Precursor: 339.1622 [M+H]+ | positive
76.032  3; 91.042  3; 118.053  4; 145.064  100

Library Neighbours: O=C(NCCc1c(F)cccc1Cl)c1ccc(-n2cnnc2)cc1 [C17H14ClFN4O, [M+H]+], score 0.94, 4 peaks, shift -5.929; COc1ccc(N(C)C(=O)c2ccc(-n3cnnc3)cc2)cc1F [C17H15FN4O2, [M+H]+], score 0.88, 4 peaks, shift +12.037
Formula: C19H19FN4O
Smiles: N(CC(C)(C)c1ccccc1F)C(=O)c1ccc(-n2cnnc2)cc1
Instrument: Bruker timsTOF Pro 2
Collision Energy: 60 eV
Ccs: 194.4
